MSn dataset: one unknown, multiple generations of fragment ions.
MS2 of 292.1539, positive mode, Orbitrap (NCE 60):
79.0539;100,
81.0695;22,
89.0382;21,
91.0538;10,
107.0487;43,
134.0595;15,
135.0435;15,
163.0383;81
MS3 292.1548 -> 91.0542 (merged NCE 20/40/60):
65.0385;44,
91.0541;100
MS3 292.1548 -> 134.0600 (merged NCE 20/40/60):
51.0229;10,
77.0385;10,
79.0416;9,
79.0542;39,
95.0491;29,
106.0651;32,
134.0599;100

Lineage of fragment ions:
C16H22NO4+ -(C9H15NO4)-> C7H7+
C16H22NO4+ -(C8H14O3)-> C8H8NO+
{"adduct": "[M+H]+", "formula": "C16H21NO4", "smiles": "COC1CCCCC1NC(=O)c1cccc(CC(=O)O)c1"}
